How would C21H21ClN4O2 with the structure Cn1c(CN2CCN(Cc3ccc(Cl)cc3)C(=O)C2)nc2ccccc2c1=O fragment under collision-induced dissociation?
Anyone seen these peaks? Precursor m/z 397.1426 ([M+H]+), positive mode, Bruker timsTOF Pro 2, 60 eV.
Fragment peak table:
strong (>30%): 125.0157 [C7H6Cl+]
medium (5-30%): 103.0545 [C8H7+] 139.0313 [C8H8Cl+] 166.0423 [C9H9ClN+] 209.0844 [C11H14ClN2+]
weak (<5%): 72.0815 [C4H10N+] 89.0391 [C7H5+] 130.0652 [C9H8N+] 131.0729 [C9H9N+] 137.0156 [C8H6Cl+] 144.0447 [C9H6NO+] 161.0715 [C9H9N2O+] 180.0578 [C10H11ClN+] 194.0609
CCS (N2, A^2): 193.2
